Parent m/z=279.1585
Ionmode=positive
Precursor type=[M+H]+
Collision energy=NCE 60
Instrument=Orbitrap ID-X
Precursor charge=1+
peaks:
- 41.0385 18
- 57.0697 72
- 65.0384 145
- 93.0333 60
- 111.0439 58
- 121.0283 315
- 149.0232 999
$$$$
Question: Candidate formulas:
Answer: C11H23ClN4O2 (+1.0 ppm), C10H23N4O3P (+1.6 ppm), C16H22O4 (-2.1 ppm), C17H23FS (+2.8 ppm), C9H19FN6O3 (+3.4 ppm); 7 CHNOPSFCl formulas within 5 ppm
Question: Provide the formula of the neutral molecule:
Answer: C16H22O4
Question: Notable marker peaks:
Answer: 57.0697 = butyl cation
Question: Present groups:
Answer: ester; benzene ring
Question: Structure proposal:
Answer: CCCCOC(=O)c1ccccc1C(=O)OCCCC
Question: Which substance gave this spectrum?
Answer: dibutyl phthalate
Question: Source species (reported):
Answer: Euphorbia hirta, Streptomyces filamentosus and others
